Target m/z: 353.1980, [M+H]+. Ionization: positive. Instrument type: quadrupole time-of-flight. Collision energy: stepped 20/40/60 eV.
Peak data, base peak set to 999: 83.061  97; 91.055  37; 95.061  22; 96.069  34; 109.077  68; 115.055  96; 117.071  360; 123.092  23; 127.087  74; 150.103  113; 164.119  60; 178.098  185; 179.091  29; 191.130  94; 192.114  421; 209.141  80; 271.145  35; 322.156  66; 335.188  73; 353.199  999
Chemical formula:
C20H24N4O2
In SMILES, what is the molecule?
CN1C(=O)CCC(NC(=O)C2Cc3ccccc3C2)C1c1nccn1C
What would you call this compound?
N-[(2R,3R)-1-methyl-2-(1-methyl-1H-imidazol-2-yl)-6-oxopiperidin-3-yl]-2,3-dihydro-1H-indene-2-carboxamide
